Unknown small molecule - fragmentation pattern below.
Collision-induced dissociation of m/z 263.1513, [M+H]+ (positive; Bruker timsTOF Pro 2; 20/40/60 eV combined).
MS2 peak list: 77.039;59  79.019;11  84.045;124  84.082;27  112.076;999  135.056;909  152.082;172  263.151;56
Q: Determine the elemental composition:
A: C13H18N4O2
Q: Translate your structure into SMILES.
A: CCN1CC(NC(=O)c2cc3n(n2)CCC3)CC1=O
